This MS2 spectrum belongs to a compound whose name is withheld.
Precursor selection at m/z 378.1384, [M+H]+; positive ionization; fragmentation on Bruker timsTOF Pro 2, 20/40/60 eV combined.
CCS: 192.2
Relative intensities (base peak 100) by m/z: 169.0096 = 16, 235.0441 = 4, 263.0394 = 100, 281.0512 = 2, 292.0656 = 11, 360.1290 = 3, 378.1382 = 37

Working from [M+H]+: M = 378.1384 - 1.0073 = 377.1311 Da.
Candidate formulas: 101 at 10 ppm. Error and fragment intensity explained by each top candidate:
C14H18F3N5O4 +0.1 ppm, 100%
C20H19N5OS +0.2 ppm, 100%
C15H22F2N3O4P -1.3 ppm, 100%
C19H21ClFN3O2 +1.3 ppm, 99%
C11H20ClN9O4 -4.1 ppm, 100%
Coverage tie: C19H21ClFN3O2 and C14H18F3N5O4. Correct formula C19H21ClFN3O2, mass error +1.3 ppm, RDBE 10.
Which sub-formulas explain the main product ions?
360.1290 C19H20ClFN3O+, loss of water (H2O)
292.0656 C14H12ClFN3O+, loss of C5H10O
263.0394 C13H9ClFN2O+, loss of C6H13NO
235.0441 C12H9ClFN2+, loss of C7H13NO2
These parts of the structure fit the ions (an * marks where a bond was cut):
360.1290 *C(C)(C)C1CN(C(=O)c2nn(-c3ccc(Cl)cc3F)c3c2CCC3)C1
263.0394 *C(=O)c1nn(-c2ccc(Cl)cc2F)c2c1CCC2
235.0441 *c1nn(-c2ccc(Cl)cc2F)c2c1CCC2
Structure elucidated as CC(C)(O)C1CN(C(=O)c2nn(-c3ccc(Cl)cc3F)c3c2CCC3)C1; its formula is C19H21ClFN3O2.
